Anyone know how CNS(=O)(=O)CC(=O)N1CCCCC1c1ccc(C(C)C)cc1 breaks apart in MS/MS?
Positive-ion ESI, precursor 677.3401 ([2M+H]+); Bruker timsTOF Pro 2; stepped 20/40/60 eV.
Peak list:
over 30%:
339.174 [C17H27N2O3S+] 187.149 [C14H19+]
5 to 30%:
308.132 [C16H22NO3S+] 145.101 [C11H13+] 244.170 [C16H22NO+] 133.102 [C10H13+]
up to 5%:
153.033
CCS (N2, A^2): 257.5
